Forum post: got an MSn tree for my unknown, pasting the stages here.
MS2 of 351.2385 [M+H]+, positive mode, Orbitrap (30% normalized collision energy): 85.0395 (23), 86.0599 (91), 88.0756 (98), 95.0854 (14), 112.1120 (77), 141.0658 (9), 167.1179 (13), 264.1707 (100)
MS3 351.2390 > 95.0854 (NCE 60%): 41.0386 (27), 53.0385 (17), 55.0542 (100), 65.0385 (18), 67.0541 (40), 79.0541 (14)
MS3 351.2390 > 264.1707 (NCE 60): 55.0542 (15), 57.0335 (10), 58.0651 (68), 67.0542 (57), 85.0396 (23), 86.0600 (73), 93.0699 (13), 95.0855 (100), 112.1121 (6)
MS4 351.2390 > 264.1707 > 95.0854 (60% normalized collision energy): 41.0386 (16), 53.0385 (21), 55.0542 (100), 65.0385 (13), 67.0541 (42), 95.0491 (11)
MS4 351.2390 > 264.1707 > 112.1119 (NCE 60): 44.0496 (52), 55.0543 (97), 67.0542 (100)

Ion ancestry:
C18H31N4O3+ -(C11H20N4O3)-> C7H11+
C18H31N4O3+ -(C4H9NO)-> C14H22N3O2+ -(C7H11N3O2)-> C7H11+
C18H31N4O3+ -(C4H9NO)-> C14H22N3O2+ -(C7H8N2O2)-> C7H14N+
1. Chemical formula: C18H30N4O3
2. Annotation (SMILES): CCc1onc(C)c1NC(=O)NCC1(N2CCOCC2)CCCCC1
